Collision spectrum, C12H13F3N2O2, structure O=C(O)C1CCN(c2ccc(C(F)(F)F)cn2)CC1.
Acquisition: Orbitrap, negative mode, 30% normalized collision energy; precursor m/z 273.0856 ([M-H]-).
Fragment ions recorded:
# S (above 30% of base peak)
189.0829, 209.0891, 229.0953, 273.0849
# M (5-30%)
161.0328, 180.0625, 199.0735
# W (below 5%)
159.0420
